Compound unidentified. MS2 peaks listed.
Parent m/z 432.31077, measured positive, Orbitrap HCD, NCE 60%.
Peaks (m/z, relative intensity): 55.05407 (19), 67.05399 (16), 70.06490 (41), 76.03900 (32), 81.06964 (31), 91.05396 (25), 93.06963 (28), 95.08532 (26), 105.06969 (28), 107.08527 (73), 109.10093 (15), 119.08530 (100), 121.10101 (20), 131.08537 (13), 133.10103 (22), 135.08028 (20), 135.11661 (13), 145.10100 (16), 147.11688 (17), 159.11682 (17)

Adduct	[M+H-H2O]+
Formula	C26H43NO5
Smiles	C12CCC3(C)C(C(C)CCC(=O)NCC(=O)O)CCC3C1C(O)CC1CC(O)CCC12C
